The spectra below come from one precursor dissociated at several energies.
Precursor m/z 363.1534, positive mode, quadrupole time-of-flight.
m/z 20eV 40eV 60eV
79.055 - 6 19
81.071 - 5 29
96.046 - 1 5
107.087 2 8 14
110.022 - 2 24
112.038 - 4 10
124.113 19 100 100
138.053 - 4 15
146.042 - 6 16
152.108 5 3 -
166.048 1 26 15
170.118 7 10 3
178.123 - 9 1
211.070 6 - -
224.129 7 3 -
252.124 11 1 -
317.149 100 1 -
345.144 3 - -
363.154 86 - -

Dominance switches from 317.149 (C15H20F3N2O2+) to 124.113 (C8H14N+) across the collision energy range.
adduct	[M+H]+
fragments	317.149 C15H20F3N2O2+; 252.124 C13H18NO4+; 170.118 C9H16NO2+; 166.048 C6H7F3NO+; 138.053 C5H7F3N+; 124.113 C8H14N+; 112.038 C3H5F3N+; 110.022 C3H3F3N+
formula	C16H21F3N2O4
smiles	O=C(O)C1CC2CCCCC2N1C(=O)C1CC(=O)N(CC(F)(F)F)C1
